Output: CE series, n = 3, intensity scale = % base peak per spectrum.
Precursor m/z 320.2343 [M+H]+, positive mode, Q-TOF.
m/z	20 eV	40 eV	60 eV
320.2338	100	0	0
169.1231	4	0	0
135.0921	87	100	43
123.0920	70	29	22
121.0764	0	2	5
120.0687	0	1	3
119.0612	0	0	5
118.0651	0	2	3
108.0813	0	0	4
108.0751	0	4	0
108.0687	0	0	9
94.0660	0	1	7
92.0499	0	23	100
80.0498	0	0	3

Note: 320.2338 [C18H30N3O2+] is the top peak at low CE, replaced by 92.0499 [C6H6N+] once the energy is high.
Fragment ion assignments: 135.0921 C8H11N2+, 123.0920 C7H11N2+, 92.0499 C6H6N+. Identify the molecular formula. C18H29N3O2. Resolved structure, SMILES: CC(C)C1CC(CC(=O)NCc2cccnc2N(C)C)CCO1. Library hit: N-{[2-(dimethylamino)pyridin-3-yl]methyl}-2-[2-(propan-2-yl)oxan-4-yl]acetamide.
